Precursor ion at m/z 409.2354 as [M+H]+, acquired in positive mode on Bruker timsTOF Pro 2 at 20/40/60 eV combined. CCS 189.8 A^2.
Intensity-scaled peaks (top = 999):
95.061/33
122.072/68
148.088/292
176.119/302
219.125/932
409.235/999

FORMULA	C22H28N6O2
SMILES	Cc1ccc(N2CCCC(NC(=O)C(=O)N3CCC(c4ccncc4)CC3)C2)nn1
